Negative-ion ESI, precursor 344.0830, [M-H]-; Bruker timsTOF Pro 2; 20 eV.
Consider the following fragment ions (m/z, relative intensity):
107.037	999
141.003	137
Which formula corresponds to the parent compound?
C15H15N5O3S
Determine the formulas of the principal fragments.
141.003 C6H5O2S-, 107.037 C4H3N4-
Identify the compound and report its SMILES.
O=S(=O)(c1ccccc1)N1CCCC1c1nc(-c2cc[nH]n2)no1
Name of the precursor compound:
5-[(2R)-1-(benzenesulfonyl)pyrrolidin-2-yl]-3-(1H-pyrazol-3-yl)-1,2,4-oxadiazole
